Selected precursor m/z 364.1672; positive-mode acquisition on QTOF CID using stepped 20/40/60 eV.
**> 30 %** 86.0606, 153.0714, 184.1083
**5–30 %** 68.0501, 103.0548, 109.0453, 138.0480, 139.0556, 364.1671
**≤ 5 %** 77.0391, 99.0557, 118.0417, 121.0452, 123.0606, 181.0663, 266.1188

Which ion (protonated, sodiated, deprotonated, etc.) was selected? [M+H]+. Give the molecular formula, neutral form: C18H22FN3O4. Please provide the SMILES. CCc1noc(C2CC(O)CN2C(=O)CCc2cccc(OC)c2F)n1.
